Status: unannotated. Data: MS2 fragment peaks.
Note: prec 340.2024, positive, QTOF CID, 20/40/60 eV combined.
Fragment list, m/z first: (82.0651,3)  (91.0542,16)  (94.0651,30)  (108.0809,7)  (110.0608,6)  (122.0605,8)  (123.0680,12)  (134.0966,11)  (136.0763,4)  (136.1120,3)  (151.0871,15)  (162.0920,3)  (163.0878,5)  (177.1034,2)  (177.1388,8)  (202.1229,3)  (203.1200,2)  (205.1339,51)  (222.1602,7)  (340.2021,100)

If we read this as [M+H]+, the neutral should be 340.2024 - 1.0073 = 339.1951 Da.
Mass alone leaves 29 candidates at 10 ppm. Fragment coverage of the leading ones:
C20H25N3O2 +1.3 ppm, 99%
C17H26FN3O3 -2.1 ppm, 100%
C13H22FN9O +5.9 ppm, 99%
C17H29N3O2S -8.6 ppm, 99%
Coverage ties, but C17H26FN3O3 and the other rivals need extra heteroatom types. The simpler C20H25N3O2 is right (+1.3 ppm; RDBE 10).
So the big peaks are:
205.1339 C12H17N2O+, loss of C8H9NO
177.1388 C11H17N2+, loss of C9H9NO2
151.0871 C8H11N2O+, loss of C12H15NO
134.0966 C9H12N+, loss of C11H14N2O2
123.0680 C7H9NO+, loss of C13H17N2O
94.0651 C6H8N+, loss of C14H18N2O2
91.0542 C7H7+, loss of C13H19N3O2; benzyl/tropylium
Bond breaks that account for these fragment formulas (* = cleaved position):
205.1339 *C1CCN(Cc2ccn(C)c(=O)c2)CC1
123.0680 *Cc1ccn(C)c(=O)c1
94.0651 *CN1CCC(*)CC1
91.0542 *Cc1ccccc1
Hence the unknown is Cn1ccc(CN2CCC(NC(=O)Cc3ccccc3)CC2)cc1=O, corresponding to C20H25N3O2.
